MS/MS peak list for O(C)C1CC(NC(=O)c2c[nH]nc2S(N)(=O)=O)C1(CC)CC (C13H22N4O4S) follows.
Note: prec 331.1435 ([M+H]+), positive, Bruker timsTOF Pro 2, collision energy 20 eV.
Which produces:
67.055(0.032)
71.050(0.064)
81.071(0.031)
99.081(0.090)
109.102(1.000)
124.113(0.039)
126.128(0.886)
141.128(0.416)
173.997(0.601)
191.024(0.321)
203.024(0.642)
217.040(0.034)
218.130(0.024)
229.039(0.074)
282.091(0.345)
299.118(0.581)
314.117(0.476)
331.144(0.521)
CCS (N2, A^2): 175.6
